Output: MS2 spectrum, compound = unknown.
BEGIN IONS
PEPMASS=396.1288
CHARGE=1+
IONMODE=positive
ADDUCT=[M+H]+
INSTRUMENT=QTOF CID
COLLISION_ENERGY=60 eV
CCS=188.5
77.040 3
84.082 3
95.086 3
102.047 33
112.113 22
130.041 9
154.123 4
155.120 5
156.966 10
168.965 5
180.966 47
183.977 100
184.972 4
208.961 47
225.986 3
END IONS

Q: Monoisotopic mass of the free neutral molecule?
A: 395.1208
Q: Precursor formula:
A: C18H27BrN3O2+
Q: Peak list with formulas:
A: 208.961 C9H6BrO+; 183.977 C7H7BrN+; 180.966 C8H6Br+; 156.966 C6H6Br+; 112.113 C7H14N+
Q: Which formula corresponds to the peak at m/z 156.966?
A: C6H6Br+
Q: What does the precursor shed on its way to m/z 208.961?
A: C9H21N3O
Q: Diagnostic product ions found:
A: 84.082 = tetrahydropyridinium (piperidine type), 77.040 = phenyl
Q: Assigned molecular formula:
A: C18H26BrN3O2
Q: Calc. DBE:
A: 7
Q: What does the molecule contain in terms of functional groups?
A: amide, primary amine, benzene ring, piperidine, aryl bromide
Q: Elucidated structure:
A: CC(=O)NC(CC(=O)N1CCCC(C(C)N)C1)c1ccc(Br)cc1
